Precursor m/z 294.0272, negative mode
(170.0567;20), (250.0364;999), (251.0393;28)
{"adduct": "[M-H]-", "neutral_mass": "295.0337", "candidate_formulas": "C8H8F3N5O2S (-2.0 ppm), C13H13NO3S2 (+2.7 ppm), C9H13NO8S (-5.8 ppm), C12H16Cl2FNS (-6.7 ppm), C7H16Cl2FN3O2S (+6.9 ppm); 50 CHNOPSFCl formulas within 10 ppm", "formula": "C13H13NO3S2", "fragments": "250.0364 C12H12NOS2-", "smiles": "S(C)C(C)C(=O)Nc1ccc2sc(C(=O)O)cc2c1", "instrument": "Bruker timsTOF Pro 2", "collision_energy": "20 eV", "ccs": "270.2"}
